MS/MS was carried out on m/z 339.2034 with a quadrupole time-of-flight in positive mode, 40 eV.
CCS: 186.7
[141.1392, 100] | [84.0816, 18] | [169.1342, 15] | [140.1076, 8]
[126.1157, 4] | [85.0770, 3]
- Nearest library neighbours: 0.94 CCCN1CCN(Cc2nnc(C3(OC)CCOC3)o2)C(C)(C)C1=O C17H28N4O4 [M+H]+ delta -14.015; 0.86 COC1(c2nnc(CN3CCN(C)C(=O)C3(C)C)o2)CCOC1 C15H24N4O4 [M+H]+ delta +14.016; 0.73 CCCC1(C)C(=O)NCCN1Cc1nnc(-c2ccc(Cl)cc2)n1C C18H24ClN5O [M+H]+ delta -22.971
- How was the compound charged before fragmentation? [M+H]+
- Formula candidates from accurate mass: C13H27FN4O5 (-1.3 ppm), C16H26N4O4 (+2.1 ppm), C14H28F2N4OS (+2.8 ppm), C15H29F2N2O2P (+7.8 ppm), C14H25F3N4O2 (+9.4 ppm); 26 CHNOPSFCl formulas within 10 ppm
- Empirical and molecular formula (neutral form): C16H26N4O4
- Tentative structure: CCN1CCN(Cc2nnc(C3(OC)CCOC3)o2)C(C)(C)C1=O
